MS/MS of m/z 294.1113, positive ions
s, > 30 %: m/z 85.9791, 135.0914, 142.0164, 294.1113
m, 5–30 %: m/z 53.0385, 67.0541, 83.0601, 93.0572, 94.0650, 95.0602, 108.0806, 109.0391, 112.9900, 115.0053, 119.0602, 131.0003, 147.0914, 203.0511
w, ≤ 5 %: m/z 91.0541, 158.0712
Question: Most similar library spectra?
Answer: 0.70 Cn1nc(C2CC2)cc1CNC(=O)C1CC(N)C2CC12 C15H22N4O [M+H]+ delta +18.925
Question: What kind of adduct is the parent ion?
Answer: [M+H]+
Question: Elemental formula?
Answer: C13H16ClN5O
Question: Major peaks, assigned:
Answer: 147.0914 C9H11N2+, 142.0164 C5H5ClN3+, 135.0914 C8H11N2+, 112.9900 C4H2ClN2+, 109.0391 C5H5N2O+, 93.0572 C6H7N+, 83.0601 C4H7N2+, 53.0385 C4H5+
Question: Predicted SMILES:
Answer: C1CC(O)(c2ccnn2C)CCN1c1ncncc1Cl
Question: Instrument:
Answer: Orbitrap ID-X, MSn scans merged into one pseudo-MS2
Question: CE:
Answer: stepped or merged NCE 20/30/40/45/60
